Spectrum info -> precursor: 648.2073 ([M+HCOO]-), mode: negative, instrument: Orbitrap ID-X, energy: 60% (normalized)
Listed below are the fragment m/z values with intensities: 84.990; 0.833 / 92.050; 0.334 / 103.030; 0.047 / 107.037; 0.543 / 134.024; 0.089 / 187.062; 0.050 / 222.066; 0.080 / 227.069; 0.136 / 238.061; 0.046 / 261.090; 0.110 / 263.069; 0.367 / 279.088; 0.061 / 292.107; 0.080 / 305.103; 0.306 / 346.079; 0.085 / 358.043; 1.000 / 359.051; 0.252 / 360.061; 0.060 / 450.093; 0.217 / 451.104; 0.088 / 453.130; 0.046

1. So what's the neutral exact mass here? 603.2093
2. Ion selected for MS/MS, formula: C33H29F3N5O6-
3. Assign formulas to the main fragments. 222.066 C13H8N3O-, 103.030 C6H3N2-, 92.050 C6H6N-, 84.990 CF3O-
4. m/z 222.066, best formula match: C13H8N3O-
5. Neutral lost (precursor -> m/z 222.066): C20H21F3N2O5
6. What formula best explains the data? C32H28F3N5O4
7. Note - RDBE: 20
8. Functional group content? amide; benzene ring; pyridine; pyrimidine; trifluoromethyl
9. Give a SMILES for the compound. CCOc1ccc(-n2c(C(C)N(Cc3cccnc3)C(=O)Cc3ccc(OC(F)(F)F)cc3)nc3ncccc3c2=O)cc1
